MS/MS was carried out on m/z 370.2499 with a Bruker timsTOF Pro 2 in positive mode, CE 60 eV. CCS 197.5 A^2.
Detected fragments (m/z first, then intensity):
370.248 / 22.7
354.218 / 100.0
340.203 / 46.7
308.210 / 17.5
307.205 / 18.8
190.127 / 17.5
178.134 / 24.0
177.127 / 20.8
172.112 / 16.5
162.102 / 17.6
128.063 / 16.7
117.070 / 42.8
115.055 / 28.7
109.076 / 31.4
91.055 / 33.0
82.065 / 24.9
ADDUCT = [M+H]+
NEUTRAL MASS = 369.2416
FRAGMENTS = 354.218 C21H28N3O2+, 340.203 C20H26N3O2+, 117.070 C9H9+, 115.055 C9H7+, 91.055 C7H7+
DIAGNOSTIC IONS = 91.055 = benzyl/tropylium
FORMULA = C22H31N3O2
RDBE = 9
GROUPS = alcohol; methoxy; aniline nitrogen; benzene ring; piperidine; pyrimidine
SMILES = C1CC(c2ccccc2)C(CO)CN1c1cc(COC)nc(C(C)(C)C)n1
